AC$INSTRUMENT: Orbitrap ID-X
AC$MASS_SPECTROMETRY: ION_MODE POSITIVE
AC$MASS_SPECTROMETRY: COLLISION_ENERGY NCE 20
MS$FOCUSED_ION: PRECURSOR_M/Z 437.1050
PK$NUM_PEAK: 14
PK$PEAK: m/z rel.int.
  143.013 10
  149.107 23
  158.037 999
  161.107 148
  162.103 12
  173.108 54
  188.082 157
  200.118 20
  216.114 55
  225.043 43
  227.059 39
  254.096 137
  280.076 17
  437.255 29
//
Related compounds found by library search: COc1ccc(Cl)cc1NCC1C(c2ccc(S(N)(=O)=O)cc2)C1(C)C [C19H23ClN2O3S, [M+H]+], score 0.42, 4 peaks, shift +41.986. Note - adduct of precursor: [M+H]+. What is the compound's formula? C19H21ClN4O4S. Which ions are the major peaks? 216.114 C12H14N3O+; 188.082 C10H10N3O+; 173.108 C11H13N2+; 161.107 C10H13N2+; 158.037 C7H9ClNO+. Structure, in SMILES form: COc1ccc(Cl)cc1NC(=O)NCCN1c2ccccc2N(C2CC2)S1(=O)=O.
